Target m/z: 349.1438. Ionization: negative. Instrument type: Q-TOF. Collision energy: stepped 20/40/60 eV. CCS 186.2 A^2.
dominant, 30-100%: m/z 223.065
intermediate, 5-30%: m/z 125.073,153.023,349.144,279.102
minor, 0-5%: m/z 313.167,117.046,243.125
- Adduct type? [M-H]-
- Neutral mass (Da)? 350.1510
- Top-ranked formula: C17H23ClN4O2
- Structural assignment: CCCC(=O)Nc1ccc(Cl)c(NCc2noc(C(C)(C)C)n2)c1
